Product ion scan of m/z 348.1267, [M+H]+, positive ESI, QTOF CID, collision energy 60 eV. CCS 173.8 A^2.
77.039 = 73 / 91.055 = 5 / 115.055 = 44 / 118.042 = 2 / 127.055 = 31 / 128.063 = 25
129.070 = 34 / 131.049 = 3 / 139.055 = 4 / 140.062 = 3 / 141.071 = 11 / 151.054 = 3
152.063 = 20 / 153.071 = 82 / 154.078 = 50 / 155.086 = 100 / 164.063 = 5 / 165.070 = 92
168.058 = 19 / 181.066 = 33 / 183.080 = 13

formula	C18H21NO4S
fragments	165.070 C13H9+, 155.086 C12H11+, 153.071 C12H9+
diagnostic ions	91.055 = benzyl/tropylium, 77.039 = phenyl
smiles	CC(C(=O)N(C)C)S(=O)(=O)Cc1ccccc1Oc1ccccc1
